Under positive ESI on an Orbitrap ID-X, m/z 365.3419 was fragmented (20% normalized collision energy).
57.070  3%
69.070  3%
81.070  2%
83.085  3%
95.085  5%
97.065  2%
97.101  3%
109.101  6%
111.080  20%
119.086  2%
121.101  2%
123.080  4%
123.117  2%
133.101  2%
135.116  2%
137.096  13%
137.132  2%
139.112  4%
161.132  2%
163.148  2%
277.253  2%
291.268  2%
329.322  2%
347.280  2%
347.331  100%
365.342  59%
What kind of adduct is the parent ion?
[M+H]+
What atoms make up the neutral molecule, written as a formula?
C24H44O2
Note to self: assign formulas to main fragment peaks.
347.331 C24H43O+, 137.096 C9H13O+, 111.080 C7H11O+, 109.101 C8H13+, 95.085 C7H11+
Diagnostic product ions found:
69.070 = prenyl cation, 57.070 = butyl cation
Molecular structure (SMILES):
CC1=C(CCCCCCCCCCCCCCCO)C(C)(C)CCC1=O
What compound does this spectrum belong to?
tCFA15
